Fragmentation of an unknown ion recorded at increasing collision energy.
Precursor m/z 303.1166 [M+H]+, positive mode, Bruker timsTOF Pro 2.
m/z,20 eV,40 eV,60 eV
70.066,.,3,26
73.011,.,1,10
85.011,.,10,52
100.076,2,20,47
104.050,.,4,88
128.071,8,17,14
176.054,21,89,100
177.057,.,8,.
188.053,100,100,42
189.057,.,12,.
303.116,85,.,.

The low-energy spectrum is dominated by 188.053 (C11H10NS+), the high-energy spectrum by 176.054 (C10H10NS+).
- Formula: C16H18N2O2S
- Output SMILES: Cc1nc(-c2ccccc2)sc1CN1CCCC1C(=O)O
- Library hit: 1-[(4-methyl-2-phenyl-1,3-thiazol-5-yl)methyl]pyrrolidine-2-carboxylic acid
